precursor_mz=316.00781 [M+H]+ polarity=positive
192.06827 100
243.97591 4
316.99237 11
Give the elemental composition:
C14H10BrN3O
Top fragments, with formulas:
192.06827 C13H8N2+
Neutral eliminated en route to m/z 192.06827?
CH3BrNO
Enter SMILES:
c1c2cccc(C(N)=O)c2nn1-c1ccc(Br)cc1
Instrument:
Orbitrap ID-X
Which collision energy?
60% (normalized)
